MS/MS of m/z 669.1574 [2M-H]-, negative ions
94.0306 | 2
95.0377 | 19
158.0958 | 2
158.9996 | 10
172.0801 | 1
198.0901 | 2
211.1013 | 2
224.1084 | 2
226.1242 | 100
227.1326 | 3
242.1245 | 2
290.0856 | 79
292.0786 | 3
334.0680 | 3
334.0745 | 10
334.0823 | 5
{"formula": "C16H17NO5S", "smiles": "c1(C)cc(S(=O)(=O)NC2(c3ccccc3C)CC2)oc1C(=O)O", "instrument": "Bruker timsTOF Pro 2", "collision_energy": "40 eV", "ccs": "239.7"}
